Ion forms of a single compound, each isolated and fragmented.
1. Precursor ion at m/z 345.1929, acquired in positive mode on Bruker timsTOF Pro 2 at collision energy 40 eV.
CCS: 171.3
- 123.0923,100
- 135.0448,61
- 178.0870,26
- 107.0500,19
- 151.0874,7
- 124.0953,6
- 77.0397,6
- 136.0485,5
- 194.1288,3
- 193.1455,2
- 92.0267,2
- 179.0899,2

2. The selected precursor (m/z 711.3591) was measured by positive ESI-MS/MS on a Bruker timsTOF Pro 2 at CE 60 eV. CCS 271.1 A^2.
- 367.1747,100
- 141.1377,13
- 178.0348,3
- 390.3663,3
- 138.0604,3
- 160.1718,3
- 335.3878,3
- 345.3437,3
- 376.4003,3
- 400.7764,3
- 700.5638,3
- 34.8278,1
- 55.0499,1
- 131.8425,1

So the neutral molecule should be 344.1856 from 345.1929 as [M+H]+, 344.1849 from 711.3591 as [2M+Na]+.
Formula	C18H24N4O3
Fragments	from the [M+H]+ precursor, 178.0870 C10H12NO2+; 151.0874 C8H11N2O+; 135.0448 C8H7O2+; 123.0923 C7H11N2+; 107.0500 C7H7O+
Smiles	COc1cccc(C(=O)NCCNC(=O)Cc2c(C)nn(C)c2C)c1
